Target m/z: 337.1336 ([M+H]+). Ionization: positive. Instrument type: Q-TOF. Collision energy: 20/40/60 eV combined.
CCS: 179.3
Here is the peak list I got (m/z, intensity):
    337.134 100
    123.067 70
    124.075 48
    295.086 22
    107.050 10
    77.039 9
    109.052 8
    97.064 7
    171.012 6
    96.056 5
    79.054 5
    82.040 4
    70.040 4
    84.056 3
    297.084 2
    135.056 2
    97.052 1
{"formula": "C15H20N4O3S", "smiles": "Cc1cc(S(=O)(=O)N2CCCn3ncnc32)ccc1OC(C)C"}
